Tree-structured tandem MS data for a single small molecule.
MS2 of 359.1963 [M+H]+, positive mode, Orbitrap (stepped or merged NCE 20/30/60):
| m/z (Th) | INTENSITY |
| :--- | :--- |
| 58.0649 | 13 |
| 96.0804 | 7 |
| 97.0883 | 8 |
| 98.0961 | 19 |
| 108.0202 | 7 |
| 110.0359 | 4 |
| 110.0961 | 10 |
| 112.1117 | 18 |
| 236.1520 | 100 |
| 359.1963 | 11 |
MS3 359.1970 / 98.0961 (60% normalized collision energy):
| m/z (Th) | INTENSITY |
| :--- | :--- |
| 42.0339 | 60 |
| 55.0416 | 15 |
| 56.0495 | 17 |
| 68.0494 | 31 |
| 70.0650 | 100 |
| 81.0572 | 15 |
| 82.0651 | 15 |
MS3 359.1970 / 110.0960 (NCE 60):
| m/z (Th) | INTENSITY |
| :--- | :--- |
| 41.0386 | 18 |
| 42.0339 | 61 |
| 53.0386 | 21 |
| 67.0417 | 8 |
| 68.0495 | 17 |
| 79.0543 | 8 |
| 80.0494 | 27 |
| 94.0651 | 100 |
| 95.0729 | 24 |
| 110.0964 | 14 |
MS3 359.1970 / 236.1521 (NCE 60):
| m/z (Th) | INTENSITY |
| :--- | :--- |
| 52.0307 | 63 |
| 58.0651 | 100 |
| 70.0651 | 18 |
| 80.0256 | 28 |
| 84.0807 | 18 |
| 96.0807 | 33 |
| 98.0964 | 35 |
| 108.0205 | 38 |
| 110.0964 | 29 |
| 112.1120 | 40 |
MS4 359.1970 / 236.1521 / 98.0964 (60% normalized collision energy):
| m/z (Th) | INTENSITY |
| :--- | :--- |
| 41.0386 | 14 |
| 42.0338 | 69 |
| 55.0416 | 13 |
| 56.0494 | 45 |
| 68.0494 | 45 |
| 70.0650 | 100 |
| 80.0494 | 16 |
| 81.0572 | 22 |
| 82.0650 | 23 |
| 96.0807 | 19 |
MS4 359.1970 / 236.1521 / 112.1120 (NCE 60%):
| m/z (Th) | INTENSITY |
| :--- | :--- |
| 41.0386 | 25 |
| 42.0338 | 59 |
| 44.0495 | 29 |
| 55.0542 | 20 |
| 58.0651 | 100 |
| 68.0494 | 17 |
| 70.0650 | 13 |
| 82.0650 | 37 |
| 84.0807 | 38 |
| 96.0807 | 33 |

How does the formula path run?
C20H27N2O4+, minus C14H15NO4 gives C6H12N+
C20H27N2O4+, minus C13H15NO4 gives C7H12N+
C20H27N2O4+, minus C7H7O2 gives C13H20N2O2+, minus C7H8NO2 gives C6H12N+
C20H27N2O4+, minus C7H7O2 gives C13H20N2O2+, minus C6H6NO2 gives C7H14N+
Deduce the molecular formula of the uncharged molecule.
C20H26N2O4
What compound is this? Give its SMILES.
c1cc(COc2ccccc2OC)oc1C(=O)NCC1CCCN(C)C1
